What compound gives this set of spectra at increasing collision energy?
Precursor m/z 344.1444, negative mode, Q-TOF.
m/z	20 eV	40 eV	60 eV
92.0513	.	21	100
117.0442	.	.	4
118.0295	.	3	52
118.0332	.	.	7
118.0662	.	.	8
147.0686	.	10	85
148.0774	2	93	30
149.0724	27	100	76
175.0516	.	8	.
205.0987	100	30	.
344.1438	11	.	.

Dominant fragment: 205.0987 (C11H13N2O2-) at low energy, 92.0513 (C6H6N-) at high energy.
1. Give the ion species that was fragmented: [M-H]-
2. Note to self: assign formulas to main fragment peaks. 205.0987 C11H13N2O2-, 149.0724 C8H9N2O-, 148.0774 C9H10NO-, 147.0686 C9H9NO-, 118.0295 C7H4NO-, 92.0513 C6H6N-
3. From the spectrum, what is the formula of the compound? C18H23N3O2S
4. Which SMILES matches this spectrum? CCC(=O)Nc1cccc(C(=O)N(C)C(C)c2sc(C)nc2C)c1
